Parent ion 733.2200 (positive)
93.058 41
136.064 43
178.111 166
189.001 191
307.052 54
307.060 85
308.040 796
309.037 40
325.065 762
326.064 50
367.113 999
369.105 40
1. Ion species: [2M+H]+
2. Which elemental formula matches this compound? C17H19FN2O4S
3. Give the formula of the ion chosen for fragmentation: C34H39F2N4O8S2+
4. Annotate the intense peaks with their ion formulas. 178.111 C10H14N2O+
5. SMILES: COc1ccc(S(=O)(=O)Nc2ccc(C(=O)NC(C)C)cc2)c(F)c1
6. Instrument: Bruker timsTOF Pro 2
7. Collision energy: 60 eV
8. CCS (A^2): 265.8
